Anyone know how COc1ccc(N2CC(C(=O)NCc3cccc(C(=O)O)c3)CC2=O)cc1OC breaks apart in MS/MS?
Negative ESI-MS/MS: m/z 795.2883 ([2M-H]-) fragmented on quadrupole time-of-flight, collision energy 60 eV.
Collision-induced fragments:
98.0235 : 24.1, 110.0239 : 5.2, 188.0713 : 93.8, 200.0716 : 12.0, 232.0613 : 100.0,
244.0617 : 58.9, 397.1389 : 10.5
Ion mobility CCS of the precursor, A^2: 275.7
